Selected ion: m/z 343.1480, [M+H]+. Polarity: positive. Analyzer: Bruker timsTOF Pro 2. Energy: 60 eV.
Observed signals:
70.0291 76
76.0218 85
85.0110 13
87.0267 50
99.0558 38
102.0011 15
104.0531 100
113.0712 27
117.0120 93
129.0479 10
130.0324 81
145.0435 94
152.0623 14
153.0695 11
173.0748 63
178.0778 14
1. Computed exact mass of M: 342.1402
2. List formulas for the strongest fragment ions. 173.0748 C7H13N2OS+, 145.0435 C5H9N2OS+, 130.0324 C5H8NOS+, 117.0120 C3H5N2OS+, 104.0531 C4H10NS+, 87.0267 C4H7S+, 76.0218 C2H6NS+, 70.0291 C3H4NO+
3. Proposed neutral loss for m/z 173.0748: C12H10O
4. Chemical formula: C19H22N2O2S
5. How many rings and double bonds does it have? 10
6. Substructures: urea; thioether; benzene ring
7. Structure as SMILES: O=C(NCCOc1ccccc1-c1ccccc1)N1CCSCC1
